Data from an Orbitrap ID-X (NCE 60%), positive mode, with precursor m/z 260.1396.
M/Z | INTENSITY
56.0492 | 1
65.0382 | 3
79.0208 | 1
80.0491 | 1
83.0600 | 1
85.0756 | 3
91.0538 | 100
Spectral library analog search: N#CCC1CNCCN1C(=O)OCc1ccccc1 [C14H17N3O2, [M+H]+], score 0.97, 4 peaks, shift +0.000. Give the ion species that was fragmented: [M+H]+. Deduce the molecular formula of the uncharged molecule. C14H17N3O2. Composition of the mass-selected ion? C14H18N3O2+. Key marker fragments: 91.0538 = benzyl/tropylium. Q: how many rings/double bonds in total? 8. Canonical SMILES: C(C#N)C1CN(C(=O)OCc2ccccc2)CCN1.
